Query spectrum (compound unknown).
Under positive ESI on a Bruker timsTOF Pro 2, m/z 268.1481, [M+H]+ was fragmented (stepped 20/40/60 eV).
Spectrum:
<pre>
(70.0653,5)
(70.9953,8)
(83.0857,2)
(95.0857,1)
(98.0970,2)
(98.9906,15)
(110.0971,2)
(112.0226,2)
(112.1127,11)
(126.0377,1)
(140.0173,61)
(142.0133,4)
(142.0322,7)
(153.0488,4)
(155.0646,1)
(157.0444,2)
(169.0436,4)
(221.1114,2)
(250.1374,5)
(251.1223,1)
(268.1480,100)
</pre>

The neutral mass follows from [M+H]+ as 268.1481 - 1.0073 = 267.1408 Da.
Searched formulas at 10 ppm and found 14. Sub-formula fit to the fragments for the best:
C13H21N3OS +1.1 ppm, 97%
C10H22FN3O2S -3.2 ppm, 31%
C8H16F3N7 -4.1 ppm, 64%
C11H26NO2PS -5.1 ppm, 36%
C10H19F2N3O3 +5.1 ppm, 83%
Peak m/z 112.0226 is consistent with C5H6NS+, a subformula of C13H21N3OS but not of C10H19F2N3O3.
C13H21N3OS is favoured by the fragmentation data (+1.1 ppm; RDBE 5).
Going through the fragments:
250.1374 C13H20N3S+, loss of water (H2O)
142.0322 C6H8NOS+, loss of C7H14N2
140.0173 C6H6NOS+, loss of C7H16N2
112.1127 C7H14N+, loss of C6H8N2OS
70.0653 C4H8N+, loss of C9H14N2OS; pyrrolinium (proline/pyrrolidine immonium)
Fragment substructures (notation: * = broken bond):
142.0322 *C(=O)c1nc(C)sc1C
140.0173 *C(=O)c1nc(C)sc1C
70.0653 *CC(*)(C)CN
We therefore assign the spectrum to CC1CN(C(=O)c2nc(C)sc2C)CC1(C)CN, a compound of formula C13H21N3OS.
